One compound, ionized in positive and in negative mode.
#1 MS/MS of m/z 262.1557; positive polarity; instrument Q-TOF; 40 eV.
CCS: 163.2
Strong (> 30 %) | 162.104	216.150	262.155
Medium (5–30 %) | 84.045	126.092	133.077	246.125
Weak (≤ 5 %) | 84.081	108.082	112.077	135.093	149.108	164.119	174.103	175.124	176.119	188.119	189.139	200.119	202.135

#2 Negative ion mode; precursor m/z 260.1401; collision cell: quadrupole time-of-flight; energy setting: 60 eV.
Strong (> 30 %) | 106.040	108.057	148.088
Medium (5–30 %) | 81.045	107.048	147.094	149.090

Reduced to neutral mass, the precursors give 261.1484 from 262.1557 as [M+H]+; 261.1474 from 260.1401 as [M-H]-.
FORMULA	C14H19N3O2
FRAGMENTS	from the [M+H]+ precursor, 246.125 C13H16N3O2+; 216.150 C13H18N3+; 162.104 C9H12N3+; 133.077 C8H9N2+; 84.045 C4H6NO+
SMILES	Cc1cc(N2CCC(C)(C(=O)O)C2)nc(C2CC2)n1
